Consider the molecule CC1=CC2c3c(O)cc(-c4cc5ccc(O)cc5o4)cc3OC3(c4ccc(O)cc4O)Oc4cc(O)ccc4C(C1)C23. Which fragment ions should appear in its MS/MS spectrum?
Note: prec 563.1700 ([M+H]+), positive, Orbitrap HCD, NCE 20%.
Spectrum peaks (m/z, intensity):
        mass       height        label
--------------------------------------
    123.0438           23      C7H7O2+
    255.0651           44    C15H11O4+
    321.1119           13    C20H17O4+
    363.0860           31    C21H15O6+
    387.0865           18    C23H15O6+
    441.1335           11    C27H21O6+
    453.1335           12    C28H21O6+
    563.1696          100    C34H27O8+
